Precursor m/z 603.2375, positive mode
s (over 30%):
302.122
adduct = [2M+H]+
formula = C14H20FNO3S
precursor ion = C28H41F2N2O6S2+
fragments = 302.122 C14H21FNO3S+
instrument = Bruker timsTOF Pro 2
collision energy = 20 eV
ccs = 226.2
